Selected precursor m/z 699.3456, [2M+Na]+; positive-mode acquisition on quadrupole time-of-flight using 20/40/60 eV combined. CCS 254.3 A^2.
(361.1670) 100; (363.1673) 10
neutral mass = 338.1776
formula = C16H26N4O2S
fragments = 361.1670 C16H26N4NaO2S+
